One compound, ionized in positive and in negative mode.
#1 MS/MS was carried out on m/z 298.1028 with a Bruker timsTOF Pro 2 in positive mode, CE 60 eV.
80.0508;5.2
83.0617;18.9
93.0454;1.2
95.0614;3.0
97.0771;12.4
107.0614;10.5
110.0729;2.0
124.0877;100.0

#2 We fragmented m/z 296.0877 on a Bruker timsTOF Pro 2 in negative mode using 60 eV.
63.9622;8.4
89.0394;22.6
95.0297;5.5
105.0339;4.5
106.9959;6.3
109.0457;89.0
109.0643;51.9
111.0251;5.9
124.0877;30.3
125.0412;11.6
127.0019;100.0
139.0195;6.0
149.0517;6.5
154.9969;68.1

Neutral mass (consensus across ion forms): 297.0955 from 298.1028 as [M+H]+, 297.0950 from 296.0877 as [M-H]-
1. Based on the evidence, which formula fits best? C13H16FN3O2S
2. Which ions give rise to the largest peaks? from the [M+H]+ precursor, 97.0771 C5H9N2+
3. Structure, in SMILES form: Cc1ccc(F)cc1S(=O)(=O)Nc1c(C)c(C)nn1C
